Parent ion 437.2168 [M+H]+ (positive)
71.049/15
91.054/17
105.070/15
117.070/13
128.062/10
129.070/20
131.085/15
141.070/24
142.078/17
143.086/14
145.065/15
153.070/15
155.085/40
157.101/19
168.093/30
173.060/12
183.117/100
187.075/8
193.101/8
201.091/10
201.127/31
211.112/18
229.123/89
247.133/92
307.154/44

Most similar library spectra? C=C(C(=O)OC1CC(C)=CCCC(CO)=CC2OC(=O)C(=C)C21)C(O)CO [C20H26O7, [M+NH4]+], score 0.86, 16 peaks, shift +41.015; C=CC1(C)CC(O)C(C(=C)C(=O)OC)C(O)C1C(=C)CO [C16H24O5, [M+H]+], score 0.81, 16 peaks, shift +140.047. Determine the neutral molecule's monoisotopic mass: 436.2097. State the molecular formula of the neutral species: C23H32O8. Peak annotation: 307.154 C17H23O5+, 247.133 C15H19O3+, 229.123 C15H17O2+, 91.054 C7H7+, 71.049 C4H7O+. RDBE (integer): 8. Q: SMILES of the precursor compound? C(C)(=O)OC1C(C(C)CCCOC(C)=O)=C(COC(=O)C(C)C)CC2OC(=O)C(=C)C21. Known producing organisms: Eriophyllum lanatum. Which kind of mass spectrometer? Orbitrap ID-X. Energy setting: stepped or merged NCE 20/30/60.
